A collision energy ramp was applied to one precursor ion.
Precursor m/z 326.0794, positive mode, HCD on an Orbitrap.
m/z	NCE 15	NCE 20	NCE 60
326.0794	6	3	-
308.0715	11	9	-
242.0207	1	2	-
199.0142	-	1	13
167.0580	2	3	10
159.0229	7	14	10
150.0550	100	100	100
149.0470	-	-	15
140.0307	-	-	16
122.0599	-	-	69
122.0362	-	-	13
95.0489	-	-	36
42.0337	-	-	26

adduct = [M+H]+
fragments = 308.0715 C13H14N3O4S+; 167.0580 C8H9NO3+; 150.0550 C8H8NO2+; 149.0470 C8H7NO2+; 122.0599 C7H8NO+; 122.0362 C7H6O2+; 95.0489 C6H7O+
formula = C13H15N3O5S
smiles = COc1ccc(C(=O)O)c(NS(=O)(=O)c2cn(C)nc2C)c1
